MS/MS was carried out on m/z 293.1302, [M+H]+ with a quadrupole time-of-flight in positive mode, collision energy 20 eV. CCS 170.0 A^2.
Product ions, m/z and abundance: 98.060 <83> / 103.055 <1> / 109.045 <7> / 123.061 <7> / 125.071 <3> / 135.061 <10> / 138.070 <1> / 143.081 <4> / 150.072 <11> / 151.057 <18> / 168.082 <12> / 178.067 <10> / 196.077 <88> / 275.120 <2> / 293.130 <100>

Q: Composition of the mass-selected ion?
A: C15H18FN2O3+
Q: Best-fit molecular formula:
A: C15H17FN2O3
Q: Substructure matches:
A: amide, lactam, benzene ring, aryl fluoride
Q: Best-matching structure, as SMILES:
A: CN1C(=O)CCC1C(=O)NC1(c2ccccc2F)COC1
